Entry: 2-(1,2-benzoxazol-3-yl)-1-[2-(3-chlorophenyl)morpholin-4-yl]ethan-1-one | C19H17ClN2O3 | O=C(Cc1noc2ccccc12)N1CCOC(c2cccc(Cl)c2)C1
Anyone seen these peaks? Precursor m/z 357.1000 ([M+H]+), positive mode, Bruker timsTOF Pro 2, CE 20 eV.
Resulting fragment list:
ms2 <- data.frame(mz = c(132.045, 159.056, 160.041, 180.059, 198.069, 203.082, 204.076, 224.048, 339.090, 357.100),
  I = c(4, 3, 7, 17, 43, 69, 14, 3, 32, 100),
  ann = c("C8H6NO+", NA, NA, "C10H11ClN+", "C10H13ClNO+", "C11H11N2O2+", NA, "C11H11ClNO2+", "C19H16ClN2O2+", "C19H18ClN2O3+"))
